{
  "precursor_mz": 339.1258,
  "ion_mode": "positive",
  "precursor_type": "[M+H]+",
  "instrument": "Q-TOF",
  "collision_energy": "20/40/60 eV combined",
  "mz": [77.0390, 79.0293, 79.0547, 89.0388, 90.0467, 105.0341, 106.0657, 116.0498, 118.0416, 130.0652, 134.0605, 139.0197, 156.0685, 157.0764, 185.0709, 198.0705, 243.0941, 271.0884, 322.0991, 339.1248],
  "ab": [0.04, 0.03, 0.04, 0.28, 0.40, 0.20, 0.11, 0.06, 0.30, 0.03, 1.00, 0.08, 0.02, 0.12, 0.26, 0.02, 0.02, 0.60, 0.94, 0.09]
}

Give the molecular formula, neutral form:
C18H15FN4O2
Elucidated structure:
NC(=O)c1ccc(NC(=O)c2ccc(Cn3cccn3)cc2)cc1F
